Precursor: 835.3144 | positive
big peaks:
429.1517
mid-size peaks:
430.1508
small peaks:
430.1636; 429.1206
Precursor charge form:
[2M+Na]+
Candidate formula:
C20H21F3N4O2
Calculated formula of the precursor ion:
C40H42F6N8NaO4+
MS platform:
Bruker timsTOF Pro 2
Which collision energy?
40 eV
CCS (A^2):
283.4
